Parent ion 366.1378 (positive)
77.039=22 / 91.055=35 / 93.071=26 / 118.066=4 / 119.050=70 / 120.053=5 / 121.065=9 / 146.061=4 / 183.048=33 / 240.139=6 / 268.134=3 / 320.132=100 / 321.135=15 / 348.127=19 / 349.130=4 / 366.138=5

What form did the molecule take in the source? [M+H]+
Chemical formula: C18H23NO5S
SMILES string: CS(=O)(=O)Cc1ccccc1CNC(=O)C1(C(=O)O)CC2(CCC2)C1
What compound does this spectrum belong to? 2-({[2-(methanesulfonylmethyl)phenyl]methyl}carbamoyl)spiro[3.3]heptane-2-carboxylic acid
Instrument: Bruker timsTOF Pro 2
Collision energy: 20/40/60 eV combined
CCS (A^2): 180.6
